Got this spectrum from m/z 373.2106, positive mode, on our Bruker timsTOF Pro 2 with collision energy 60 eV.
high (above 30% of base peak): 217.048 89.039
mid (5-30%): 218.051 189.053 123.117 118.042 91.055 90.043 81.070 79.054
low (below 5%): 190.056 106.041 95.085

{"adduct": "[M+H]+", "formula": "C19H27F3N2O2", "smiles": "CC1(C)CC(NC(=O)c2ccc(COCC(F)(F)F)cc2)CC(C)(C)N1"}
